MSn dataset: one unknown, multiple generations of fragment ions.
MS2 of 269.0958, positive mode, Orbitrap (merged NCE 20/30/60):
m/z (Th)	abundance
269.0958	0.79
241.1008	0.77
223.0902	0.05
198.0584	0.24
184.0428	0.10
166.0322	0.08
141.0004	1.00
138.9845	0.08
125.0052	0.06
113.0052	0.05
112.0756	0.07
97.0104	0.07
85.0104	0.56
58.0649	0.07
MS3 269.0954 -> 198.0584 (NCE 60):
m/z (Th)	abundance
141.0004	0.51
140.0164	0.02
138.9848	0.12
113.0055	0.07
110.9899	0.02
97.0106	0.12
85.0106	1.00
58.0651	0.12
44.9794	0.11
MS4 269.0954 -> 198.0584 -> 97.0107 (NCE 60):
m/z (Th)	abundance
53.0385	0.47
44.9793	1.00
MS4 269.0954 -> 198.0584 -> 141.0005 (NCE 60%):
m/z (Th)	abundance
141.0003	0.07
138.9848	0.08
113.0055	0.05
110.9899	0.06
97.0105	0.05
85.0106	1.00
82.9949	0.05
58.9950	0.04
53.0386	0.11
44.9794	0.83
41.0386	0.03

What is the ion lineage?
C12H17N2O3S+ -(C3H5NO)-> C9H12NO2S+ -(C4H7NO2)-> C5H5S+
C12H17N2O3S+ -(C3H5NO)-> C9H12NO2S+ -(C3H7N)-> C6H5O2S+
ADDUCT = [M+H]+
FORMULA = C12H16N2O3S
SMILES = CC1(C)C(=O)NCCN1Cc1ccsc1C(=O)O
